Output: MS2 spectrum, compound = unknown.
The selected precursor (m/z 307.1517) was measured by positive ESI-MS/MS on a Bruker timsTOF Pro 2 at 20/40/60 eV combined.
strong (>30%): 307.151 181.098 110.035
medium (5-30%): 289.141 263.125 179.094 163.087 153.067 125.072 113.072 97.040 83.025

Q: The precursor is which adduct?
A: [M+H]+
Q: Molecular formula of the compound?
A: C13H18N6O3
Q: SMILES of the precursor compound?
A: CCn1cc(OC2COCC2NC(=O)c2cnn(C)n2)cn1
